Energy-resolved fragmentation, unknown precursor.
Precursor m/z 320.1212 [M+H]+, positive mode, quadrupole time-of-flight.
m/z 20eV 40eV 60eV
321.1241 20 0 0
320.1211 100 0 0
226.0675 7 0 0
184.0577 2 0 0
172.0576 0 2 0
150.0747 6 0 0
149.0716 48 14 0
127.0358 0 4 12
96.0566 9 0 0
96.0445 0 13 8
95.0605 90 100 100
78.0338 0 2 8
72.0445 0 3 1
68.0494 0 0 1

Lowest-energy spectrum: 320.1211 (C16H16F2N3O2+) on top. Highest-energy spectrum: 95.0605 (C5H7N2+) on top.
Fragments: 127.0358 C7H5F2+, 96.0445 C5H6NO+, 95.0605 C5H7N2+
Formula: C16H15F2N3O2
Smiles: c1cc(F)c(F)c(CC(=O)NCCC(=O)Nc2ccncc2)c1
Name: 3-[2-(2,3-difluorophenyl)acetamido]-N-(pyridin-4-yl)propanamide
